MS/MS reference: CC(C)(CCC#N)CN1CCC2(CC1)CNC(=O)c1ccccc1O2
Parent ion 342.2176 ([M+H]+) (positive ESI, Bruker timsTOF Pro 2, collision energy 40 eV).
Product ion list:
strong (>30%): 84.081 [C5H10N+] 96.081 [C6H10N+] 121.029 [C7H5O2+] 139.123 [C8H15N2+] 205.171 [C13H21N2+] 342.217 [C20H28N3O2+]
medium (5-30%): 113.108 [C6H13N2+] 204.102 [C12H14NO2+]
CCS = 185.9
